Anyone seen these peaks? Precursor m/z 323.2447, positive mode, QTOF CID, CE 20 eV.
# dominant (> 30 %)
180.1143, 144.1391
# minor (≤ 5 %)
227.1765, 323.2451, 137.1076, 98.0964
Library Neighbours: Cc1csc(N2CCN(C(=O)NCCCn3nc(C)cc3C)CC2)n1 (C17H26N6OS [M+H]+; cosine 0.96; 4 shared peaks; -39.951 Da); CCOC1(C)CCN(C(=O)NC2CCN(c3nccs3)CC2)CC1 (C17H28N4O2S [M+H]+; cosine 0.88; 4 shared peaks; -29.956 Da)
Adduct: [M+H]+
Formula: C17H30N4O2
Fragments: 227.1765 C12H23N2O2+; 180.1143 C9H14N3O+; 144.1391 C8H18NO+
Smiles: CCOCC1CCCN(C(=O)NC(C)Cn2nc(C)cc2C)C1
